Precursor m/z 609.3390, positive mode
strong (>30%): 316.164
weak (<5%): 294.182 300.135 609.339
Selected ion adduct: [2M+Na]+
Elemental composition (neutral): C15H23N3O3
MS2 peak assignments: 316.164 C15H23N3NaO3+
Which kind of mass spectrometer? Bruker timsTOF Pro 2
Energy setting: 20/40/60 eV combined
Collision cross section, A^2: 238.5
